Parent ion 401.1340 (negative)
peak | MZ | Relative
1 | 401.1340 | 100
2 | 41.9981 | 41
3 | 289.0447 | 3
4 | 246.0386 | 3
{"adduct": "[M-H]-", "candidate_formulas": "C21H23FN2O3S (-0.2 ppm), C10H24Cl2N10O3 (+0.7 ppm), C17H22N8S2 (+1.0 ppm); 78 CHNOPSFCl formulas within 5 ppm", "formula": "C21H23FN2O3S", "fragments": "289.0447 C14H10FN2O2S-; 41.9981 CNO-", "smiles": "Cc1cc(NC(=O)c2cccc(F)c2)sc1C(=O)N1CC(C2CCOCC2)C1", "instrument": "Orbitrap ID-X", "collision_energy": "merged NCE 20/60"}
